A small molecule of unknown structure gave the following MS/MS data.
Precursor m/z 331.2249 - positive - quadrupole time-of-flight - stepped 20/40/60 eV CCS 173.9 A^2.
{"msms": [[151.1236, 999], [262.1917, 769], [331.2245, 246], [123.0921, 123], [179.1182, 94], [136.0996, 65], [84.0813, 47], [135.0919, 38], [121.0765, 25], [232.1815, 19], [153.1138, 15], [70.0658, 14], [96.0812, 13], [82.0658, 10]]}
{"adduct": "[M+H]+", "neutral_mass": "330.2168", "precursor_ion": "C17H27N6O+", "fragments": "262.1917 C15H24N3O+, 179.1182 C10H15N2O+, 151.1236 C9H15N2+, 136.0996 C8H12N2+, 135.0919 C8H11N2+, 123.0921 C7H11N2+, 84.0813 C5H10N+", "formula": "C17H26N6O", "rdbe": "8", "groups": "amide, pyrrolidine, pyrazole", "smiles": "CCc1nn(C)c(CC)c1CC(=O)N1CCCC1Cn1ccnn1"}
